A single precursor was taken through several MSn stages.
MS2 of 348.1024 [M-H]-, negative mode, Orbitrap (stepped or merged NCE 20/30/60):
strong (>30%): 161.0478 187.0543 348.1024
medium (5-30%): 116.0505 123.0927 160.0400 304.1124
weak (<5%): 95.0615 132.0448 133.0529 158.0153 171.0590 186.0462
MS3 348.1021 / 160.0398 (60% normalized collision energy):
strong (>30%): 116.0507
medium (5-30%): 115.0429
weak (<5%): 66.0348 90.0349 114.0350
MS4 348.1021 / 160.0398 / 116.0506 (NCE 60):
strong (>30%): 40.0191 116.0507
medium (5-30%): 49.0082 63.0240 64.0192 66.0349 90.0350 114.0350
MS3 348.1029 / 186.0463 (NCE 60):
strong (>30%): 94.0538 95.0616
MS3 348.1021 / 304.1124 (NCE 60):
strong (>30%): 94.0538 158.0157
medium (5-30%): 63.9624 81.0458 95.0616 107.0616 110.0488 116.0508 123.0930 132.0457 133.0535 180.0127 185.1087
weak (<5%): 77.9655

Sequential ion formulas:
C16H18N3O4S-, minus C9H8NO2 gives C7H10N2O2S-
C16H18N3O4S-, minus CO2 gives C15H18N3O2S-
- Based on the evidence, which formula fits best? C16H19N3O4S
- Give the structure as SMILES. CCn1nc(C)c(S(=O)(=O)N2CCc3cc(C(=O)O)ccc32)c1C
